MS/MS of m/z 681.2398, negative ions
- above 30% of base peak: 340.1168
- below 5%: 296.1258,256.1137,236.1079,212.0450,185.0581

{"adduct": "[2M-H]-", "formula": "C17H18F3NO3", "instrument": "Bruker timsTOF Pro 2", "collision_energy": "20/40/60 eV combined", "ccs": "258.6"}
